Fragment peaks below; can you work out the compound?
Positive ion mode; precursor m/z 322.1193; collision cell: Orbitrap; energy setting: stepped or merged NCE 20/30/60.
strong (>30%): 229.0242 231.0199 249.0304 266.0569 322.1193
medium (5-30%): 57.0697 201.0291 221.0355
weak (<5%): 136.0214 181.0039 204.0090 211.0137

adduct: [M+H]+
precursor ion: C13H19F3N3OS+
neutral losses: C4H8 (butene) to 266.0569
formula: C13H18F3N3OS
groups: amide; aniline nitrogen; pyrrolidine; thiazole; trifluoromethyl
smiles: CC(C)(C)NC(=O)C1CCN(c2nc(C(F)(F)F)cs2)C1
